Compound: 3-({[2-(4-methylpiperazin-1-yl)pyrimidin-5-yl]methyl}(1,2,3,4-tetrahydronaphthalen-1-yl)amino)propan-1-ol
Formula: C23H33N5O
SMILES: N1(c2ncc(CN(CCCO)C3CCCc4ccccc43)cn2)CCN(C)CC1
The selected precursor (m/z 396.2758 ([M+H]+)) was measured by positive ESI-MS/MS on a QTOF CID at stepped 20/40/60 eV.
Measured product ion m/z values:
- ABUNDANT: 191.130 [C10H15N4+]
- LESS ABUNDANT: 98.084 [C5H10N2+],136.087 [C7H10N3+],148.088 [C8H10N3+]
- LOW ABUNDANCE: 107.061,134.072 [C7H8N3+],162.103 [C9H12N3+]
CCS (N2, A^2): 203.1
